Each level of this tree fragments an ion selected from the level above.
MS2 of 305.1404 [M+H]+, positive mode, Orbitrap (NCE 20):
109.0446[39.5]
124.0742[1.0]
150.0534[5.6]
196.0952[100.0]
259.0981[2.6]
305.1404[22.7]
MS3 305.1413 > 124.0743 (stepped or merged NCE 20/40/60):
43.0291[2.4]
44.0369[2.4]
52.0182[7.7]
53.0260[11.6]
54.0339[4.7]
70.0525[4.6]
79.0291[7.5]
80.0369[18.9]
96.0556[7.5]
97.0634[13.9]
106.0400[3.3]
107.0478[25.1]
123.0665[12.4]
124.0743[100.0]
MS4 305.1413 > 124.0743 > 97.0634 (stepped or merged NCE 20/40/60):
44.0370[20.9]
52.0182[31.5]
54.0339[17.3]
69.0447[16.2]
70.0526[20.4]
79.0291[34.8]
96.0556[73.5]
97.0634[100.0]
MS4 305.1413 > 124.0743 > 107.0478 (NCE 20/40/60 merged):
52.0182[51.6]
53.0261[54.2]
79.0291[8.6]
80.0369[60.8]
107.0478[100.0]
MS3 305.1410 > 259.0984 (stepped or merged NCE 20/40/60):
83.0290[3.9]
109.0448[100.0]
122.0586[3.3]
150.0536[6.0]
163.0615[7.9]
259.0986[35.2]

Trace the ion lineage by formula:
C15H18FN4O2+ -(C10H10FO2)-> C5H8N4+ -(CHN)-> C4H7N3+
C15H18FN4O2+ -(C10H10FO2)-> C5H8N4+ -(H3N)-> C5H5N3+
C15H18FN4O2+ -(C2H6O)-> C13H12FN4O+
formula	C15H17FN4O2
smiles	CCOC(=O)Nc1ccc(NCc2ccc(F)cc2)nc1N
name	Flupirtine
